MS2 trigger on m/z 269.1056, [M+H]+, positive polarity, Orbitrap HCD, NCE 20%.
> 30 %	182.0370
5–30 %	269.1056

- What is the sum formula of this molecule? C13H17ClN2O2
- Which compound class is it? Benzoic acids and derivatives
- Which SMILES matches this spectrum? O=C(NCCN1CCOCC1)c1ccc(Cl)cc1
- Putative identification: moclobemide
